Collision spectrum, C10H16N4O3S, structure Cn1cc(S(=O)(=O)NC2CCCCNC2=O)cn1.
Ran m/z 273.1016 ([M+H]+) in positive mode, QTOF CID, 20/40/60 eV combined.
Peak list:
Strong at m/z 145.007 [C4H5N2O2S+] / 191.049 [C6H11N2O3S+].
Medium at m/z 83.061 [C4H7N2+] / 84.081 [C5H10N+] / 111.092 [C6H11N2+] / 129.012 [C4H5N2OS+] / 163.055 [C5H11N2O2S+] / 255.091 [C10H15N4O2S+].
Weak at m/z 81.045 [C4H5N2+] / 82.066 [C5H8N+] / 97.040 [C4H5N2O+] / 227.097 [C9H15N4OS+] / 228.080 [C9H14N3O2S+] / 273.102 [C10H17N4O3S+].
CCS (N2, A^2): 158.2
